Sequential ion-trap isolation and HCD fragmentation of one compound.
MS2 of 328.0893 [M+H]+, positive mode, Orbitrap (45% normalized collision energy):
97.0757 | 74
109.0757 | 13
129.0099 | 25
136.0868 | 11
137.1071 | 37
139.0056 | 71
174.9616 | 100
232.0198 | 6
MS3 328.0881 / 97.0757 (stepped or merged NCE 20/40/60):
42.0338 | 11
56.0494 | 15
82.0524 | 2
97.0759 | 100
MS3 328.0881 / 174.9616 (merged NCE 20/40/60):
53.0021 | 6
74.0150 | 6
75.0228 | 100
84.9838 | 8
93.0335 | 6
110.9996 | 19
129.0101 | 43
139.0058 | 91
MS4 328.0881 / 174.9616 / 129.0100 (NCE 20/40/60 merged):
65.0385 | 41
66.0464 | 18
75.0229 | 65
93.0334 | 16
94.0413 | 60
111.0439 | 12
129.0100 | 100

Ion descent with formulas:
C14H19ClN3O2S+, minus C9H10ClNO2S gives C5H9N2+
C14H19ClN3O2S+, minus C8H15N3 gives C6H4ClO2S+
What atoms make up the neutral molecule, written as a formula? C14H18ClN3O2S
Best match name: 4-chloro-N-[2-(3,5-dimethyl-1H-pyrazol-1-yl)-1-methylethyl]benzenesulfonamide
Elucidated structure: Cc1cc(C)n(CC(C)NS(=O)(=O)c2ccc(Cl)cc2)n1
